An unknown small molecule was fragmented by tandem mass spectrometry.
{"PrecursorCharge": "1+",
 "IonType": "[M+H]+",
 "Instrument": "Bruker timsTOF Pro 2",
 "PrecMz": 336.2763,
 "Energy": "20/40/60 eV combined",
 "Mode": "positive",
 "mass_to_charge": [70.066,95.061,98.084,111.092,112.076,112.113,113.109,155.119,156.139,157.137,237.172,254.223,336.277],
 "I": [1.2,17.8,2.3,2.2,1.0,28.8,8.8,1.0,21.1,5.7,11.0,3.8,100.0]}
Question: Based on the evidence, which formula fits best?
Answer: C18H33N5O
Question: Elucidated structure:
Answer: C(C(O)CN1CCN(Cc2nccn2C)CC1)N1CCC(C)CC1
